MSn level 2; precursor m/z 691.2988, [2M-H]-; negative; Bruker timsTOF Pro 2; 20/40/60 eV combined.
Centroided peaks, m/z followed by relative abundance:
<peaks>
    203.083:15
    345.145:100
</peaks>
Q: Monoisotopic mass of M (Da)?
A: 346.1529
Q: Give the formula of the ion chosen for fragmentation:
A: C36H43N4O10-
Q: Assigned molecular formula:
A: C18H22N2O5
Q: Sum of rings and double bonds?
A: 9
Q: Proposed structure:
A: CC(=O)N1CCc2cc(C(=O)NC3(CC(=O)O)CCOCC3)ccc21
